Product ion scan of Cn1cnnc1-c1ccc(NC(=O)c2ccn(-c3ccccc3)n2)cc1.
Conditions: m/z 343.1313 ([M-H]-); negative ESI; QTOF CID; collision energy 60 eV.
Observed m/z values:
92.051 <100>[C6H6N-] 116.051 <5> 143.061 <26>[C9H7N2-]
Ion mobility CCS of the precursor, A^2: 196.8
